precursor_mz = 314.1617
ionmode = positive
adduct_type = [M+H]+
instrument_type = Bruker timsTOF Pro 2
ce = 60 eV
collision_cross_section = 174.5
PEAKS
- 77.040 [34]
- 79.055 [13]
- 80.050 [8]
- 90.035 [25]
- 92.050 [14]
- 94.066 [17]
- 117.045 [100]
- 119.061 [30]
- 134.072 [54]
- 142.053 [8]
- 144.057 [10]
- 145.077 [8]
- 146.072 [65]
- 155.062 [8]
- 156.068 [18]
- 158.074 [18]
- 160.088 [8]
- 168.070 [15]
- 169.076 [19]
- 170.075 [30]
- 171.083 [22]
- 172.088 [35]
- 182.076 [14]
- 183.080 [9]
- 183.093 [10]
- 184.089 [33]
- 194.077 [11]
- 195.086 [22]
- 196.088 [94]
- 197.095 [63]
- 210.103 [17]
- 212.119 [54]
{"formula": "C16H19N5O2", "smiles": "Cc1noc(CC2(O)CCCN(c3nccc(C)c3C#N)C2)n1", "name": "2-{3-hydroxy-3-[(3-methyl-1,2,4-oxadiazol-5-yl)methyl]piperidin-1-yl}-4-methylpyridine-3-carbonitrile"}
